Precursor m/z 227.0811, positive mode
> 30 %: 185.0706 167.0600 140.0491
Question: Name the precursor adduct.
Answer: [M+H]+
Question: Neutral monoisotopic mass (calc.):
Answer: 226.0742
Question: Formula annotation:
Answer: C13H10N2O2
Question: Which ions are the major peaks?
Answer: 185.0706 C11H9N2O+, 167.0600 C11H7N2+
Question: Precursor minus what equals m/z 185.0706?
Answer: C2H2O
Question: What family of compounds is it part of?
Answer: Alkaloids and derivatives / Harmala alkaloids
Question: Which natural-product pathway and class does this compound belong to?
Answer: Alkaloids; Tryptophan alkaloids; Carboline alkaloids
Question: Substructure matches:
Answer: ester, methoxy, benzene ring, pyridine, indole
Question: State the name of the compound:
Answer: Methyl 9H-pyrido(3,4-b)indole-1-carboxylate
Question: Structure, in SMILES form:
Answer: COC(=O)c1nccc2c1[nH]c1ccccc12
Question: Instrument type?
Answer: Orbitrap ID-X
Question: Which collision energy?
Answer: 60% (normalized)
